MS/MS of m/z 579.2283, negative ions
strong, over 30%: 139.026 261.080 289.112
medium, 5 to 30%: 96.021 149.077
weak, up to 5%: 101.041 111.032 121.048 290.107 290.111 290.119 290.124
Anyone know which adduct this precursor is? [2M-H]-. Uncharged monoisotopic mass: 290.1179. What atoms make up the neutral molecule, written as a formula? C14H15FN4O2. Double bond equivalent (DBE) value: 9. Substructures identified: amide; benzene ring; aryl fluoride. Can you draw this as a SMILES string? O=C(NCc1n[nH]c(=O)[nH]1)C1(c2cccc(F)c2)CCC1. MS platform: Bruker timsTOF Pro 2. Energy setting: 60 eV. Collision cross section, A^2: 226.6.
